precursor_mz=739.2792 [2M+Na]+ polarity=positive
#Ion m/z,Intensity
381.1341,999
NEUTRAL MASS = 358.1441
FORMULA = C18H19FN4O3
INSTRUMENT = Bruker timsTOF Pro 2
COLLISION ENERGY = 60 eV
CCS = 245.2
